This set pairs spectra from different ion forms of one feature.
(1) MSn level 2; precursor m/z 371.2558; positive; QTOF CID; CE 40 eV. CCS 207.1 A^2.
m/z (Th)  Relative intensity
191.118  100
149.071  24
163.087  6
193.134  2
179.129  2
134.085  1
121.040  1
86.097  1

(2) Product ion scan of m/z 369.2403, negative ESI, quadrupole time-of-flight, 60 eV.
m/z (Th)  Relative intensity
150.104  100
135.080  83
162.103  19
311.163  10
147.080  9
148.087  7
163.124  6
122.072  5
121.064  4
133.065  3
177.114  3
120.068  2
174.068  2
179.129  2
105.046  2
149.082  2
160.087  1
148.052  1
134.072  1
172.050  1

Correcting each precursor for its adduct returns 370.2485 from 371.2558 as [M+H]+, 370.2476 from 369.2403 as [M-H]-.
FORMULA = C20H30N6O
FRAGMENTS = from the [M+H]+ precursor, 191.118 C11H15N2O+, 163.087 C9H11N2O+, 149.071 C8H9N2O+
NAME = N-ethyl-5-[4-(5-ethyl-1H-1,2,4-triazol-3-yl)piperidine-1-carbonyl]-N-propylpyridin-2-amine
SMILES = CCCN(CC)c1ccc(C(=O)N2CCC(c3n[nH]c(CC)n3)CC2)cn1
